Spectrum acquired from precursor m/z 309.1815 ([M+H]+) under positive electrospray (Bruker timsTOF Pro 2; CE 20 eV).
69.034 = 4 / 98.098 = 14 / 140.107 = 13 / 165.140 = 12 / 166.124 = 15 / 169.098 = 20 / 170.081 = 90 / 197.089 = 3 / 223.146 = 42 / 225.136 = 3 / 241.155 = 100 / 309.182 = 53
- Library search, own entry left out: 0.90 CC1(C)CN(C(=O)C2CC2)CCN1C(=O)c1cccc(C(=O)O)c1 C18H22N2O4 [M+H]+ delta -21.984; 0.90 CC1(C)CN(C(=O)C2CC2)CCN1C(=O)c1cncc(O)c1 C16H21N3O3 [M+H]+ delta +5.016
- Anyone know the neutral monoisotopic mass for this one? 308.1736
- Composition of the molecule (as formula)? C16H24N2O4
- Annotate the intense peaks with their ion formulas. 241.155 C12H21N2O3+; 223.146 C12H19N2O2+; 170.081 C8H12NO3+; 169.098 C8H13N2O2+; 166.124 C10H16NO+; 165.140 C10H17N2+; 140.107 C8H14NO+; 98.098 C6H12N+
- Anyone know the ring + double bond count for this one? 6
- Canonical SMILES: COC(=O)C1CC1C(=O)N1CCN(C(=O)C2CC2)CC1(C)C
